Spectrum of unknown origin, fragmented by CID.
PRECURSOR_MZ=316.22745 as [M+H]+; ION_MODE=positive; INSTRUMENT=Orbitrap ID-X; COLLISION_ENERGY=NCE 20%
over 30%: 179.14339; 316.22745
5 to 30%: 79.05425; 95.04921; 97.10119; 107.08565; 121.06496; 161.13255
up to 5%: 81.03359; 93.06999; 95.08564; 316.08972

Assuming [M+H]+, subtracting the adduct gives 316.22745 - 1.0073 = 315.2202 Da for the neutral.
For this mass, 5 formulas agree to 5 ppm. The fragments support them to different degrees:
C13H29N7S -1.1 ppm, 21%
C20H29NO2 +1.1 ppm, 100%
C10H27F2N7O2 +2.4 ppm, 63%
C17H30FNO3 -2.5 ppm, 85%
Fragment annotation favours C20H29NO2, with a +1.1 ppm error and RDBE of 7.
Consistent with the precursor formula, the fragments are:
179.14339 C12H19O+, loss of C8H11NO
161.13255 C12H17+, loss of C8H13NO2
121.06496 C8H9O+, loss of C12H21NO
97.10119 C7H13+, loss of C13H17NO2
95.04921 C6H7O+, loss of C14H23NO
These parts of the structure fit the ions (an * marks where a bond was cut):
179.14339 *C(=O)C=CC=CCCCCCCC
121.06496 *CCc1ccc(O)cc1
97.10119 *CCCCCCC
95.04921 *c1ccc(O)cc1
What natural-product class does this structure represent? Alkaloids > Peptide alkaloids
Identified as (2E,4E)-N-[2-(4-hydroxyphenyl)ethyl]dodeca-2,4-dienamide (C20H29NO2); SMILES: CCCCCCCC=CC=CC(=O)NCCc1ccc(O)cc1
